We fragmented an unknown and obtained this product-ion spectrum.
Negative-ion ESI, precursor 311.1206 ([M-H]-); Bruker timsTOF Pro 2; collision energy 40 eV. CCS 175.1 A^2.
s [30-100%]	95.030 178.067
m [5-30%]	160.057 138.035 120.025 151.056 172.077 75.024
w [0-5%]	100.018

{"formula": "C18H17FN2O2", "smiles": "O=C1CCC(NC(=O)c2cccc(F)c2)C(c2ccccc2)N1"}
